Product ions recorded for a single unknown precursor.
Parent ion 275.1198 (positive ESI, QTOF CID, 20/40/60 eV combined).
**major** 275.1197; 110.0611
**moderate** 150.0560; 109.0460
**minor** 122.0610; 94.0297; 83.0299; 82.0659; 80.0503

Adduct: [M+H]+
Formula: C15H15FN2O2
Smiles: Cc1ccc(OCC(=O)NCc2ccccc2F)cn1
